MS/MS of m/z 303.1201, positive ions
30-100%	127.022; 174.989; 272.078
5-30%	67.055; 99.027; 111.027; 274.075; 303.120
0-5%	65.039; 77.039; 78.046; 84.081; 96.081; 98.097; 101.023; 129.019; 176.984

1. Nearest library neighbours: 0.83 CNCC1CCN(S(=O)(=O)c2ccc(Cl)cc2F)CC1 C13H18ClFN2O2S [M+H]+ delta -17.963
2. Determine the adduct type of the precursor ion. [M+H]+
3. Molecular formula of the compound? C13H22N2O2S2
4. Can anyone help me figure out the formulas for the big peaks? 272.078 C12H18NO2S2+; 174.989 C6H7O2S2+; 111.027 C6H7S+; 99.027 C5H7S+; 67.055 C5H7+
5. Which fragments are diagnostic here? 84.081 = tetrahydropyridinium (piperidine type)
6. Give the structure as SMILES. CNCC1CCN(S(=O)(=O)c2cc(C)c(C)s2)CC1
7. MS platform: Bruker timsTOF Pro 2
8. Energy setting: stepped 20/40/60 eV
9. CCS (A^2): 169.5
